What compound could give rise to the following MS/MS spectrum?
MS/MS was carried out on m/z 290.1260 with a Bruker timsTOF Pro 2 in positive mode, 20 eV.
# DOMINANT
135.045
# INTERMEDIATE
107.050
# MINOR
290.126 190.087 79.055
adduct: [M+H]+
fragments: 190.087 C11H12NO2+, 135.045 C8H7O2+, 107.050 C7H7O+
formula: C13H15N5O3
groups: amide, morpholine, furan
smiles: O=C(c1ccoc1C1CC1)N1CCOC(c2nnn[nH]2)C1
